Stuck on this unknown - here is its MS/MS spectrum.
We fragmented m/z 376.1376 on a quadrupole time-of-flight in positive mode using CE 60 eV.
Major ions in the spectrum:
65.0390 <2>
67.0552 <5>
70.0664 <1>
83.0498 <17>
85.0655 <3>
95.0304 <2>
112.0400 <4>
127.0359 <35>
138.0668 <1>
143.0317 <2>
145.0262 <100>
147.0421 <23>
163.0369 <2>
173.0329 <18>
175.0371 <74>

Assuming [M+H]+, subtracting the adduct gives 376.1376 - 1.0073 = 375.1303 Da for the neutral.
formula_candidates=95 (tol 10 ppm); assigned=C17H20F3NO5; error=+2.6 ppm; rdbe=7
Assigned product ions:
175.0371 C8H6F3O+, loss of C9H15NO4
147.0421 C7H6F3+, loss of C10H15NO5
145.0262 C7H4F3+, loss of C10H17NO5
127.0359 C7H5F2+, loss of C10H16FNO5
85.0655 C5H9O+, loss of C12H12F3NO4
83.0498 C5H7O+, loss of C12H14F3NO4
67.0552 C5H7+, loss of C12H14F3NO5
Substructure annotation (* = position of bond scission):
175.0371 *COc1cccc(C(F)(F)F)c1
147.0421 *c1cccc(C(F)(F)F)c1
145.0262 *c1cccc(C(F)(F)F)c1
85.0655 *C1CCOCC1
The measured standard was 3-[N-(oxan-4-yl)-2-[3-(trifluoromethyl)phenoxy]acetamido]propanoic acid (C17H20F3NO5), SMILES O=C(O)CCN(C(=O)COc1cccc(C(F)(F)F)c1)C1CCOCC1.
